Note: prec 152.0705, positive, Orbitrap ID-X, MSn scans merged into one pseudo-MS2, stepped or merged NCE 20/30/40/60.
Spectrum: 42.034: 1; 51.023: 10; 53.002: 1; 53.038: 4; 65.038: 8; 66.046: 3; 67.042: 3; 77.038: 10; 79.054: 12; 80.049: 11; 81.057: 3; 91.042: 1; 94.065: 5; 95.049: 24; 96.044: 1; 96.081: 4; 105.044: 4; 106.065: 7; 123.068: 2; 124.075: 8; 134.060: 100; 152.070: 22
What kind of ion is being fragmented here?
[M+H-H2O]+
What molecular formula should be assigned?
C8H11NO3
Can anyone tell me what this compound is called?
pyridoxine
Putative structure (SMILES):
Cc1ncc(CO)c(CO)c1O
Natural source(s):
Homo sapiens, Escherichia coli
